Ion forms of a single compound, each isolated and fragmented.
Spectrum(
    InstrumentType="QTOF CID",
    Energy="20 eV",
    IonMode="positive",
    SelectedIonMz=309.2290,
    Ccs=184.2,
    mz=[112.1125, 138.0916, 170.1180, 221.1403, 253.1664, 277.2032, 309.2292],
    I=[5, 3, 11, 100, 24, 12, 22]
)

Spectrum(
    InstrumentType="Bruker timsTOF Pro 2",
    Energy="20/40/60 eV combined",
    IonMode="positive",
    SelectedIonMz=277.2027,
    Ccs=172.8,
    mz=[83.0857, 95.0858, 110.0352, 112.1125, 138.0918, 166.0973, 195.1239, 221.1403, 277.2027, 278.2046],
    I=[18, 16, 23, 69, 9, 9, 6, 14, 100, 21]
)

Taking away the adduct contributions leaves 308.2217 from 309.2290 as [M+H]+, 308.2216 from 277.2027 as [M+H-CH3OH]+.
Question: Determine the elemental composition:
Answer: C16H28N4O2
Question: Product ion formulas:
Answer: from the [M+H-CH3OH]+ precursor, 221.1403 C11H17N4O+, 112.1125 C7H14N+, 110.0352 C4H4N3O+, 95.0858 C7H11+, 83.0857 C6H11+
Question: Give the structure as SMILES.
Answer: COC1(C)CCCN(C(=O)Nc2cnn(C(C)(C)C)c2)CC1
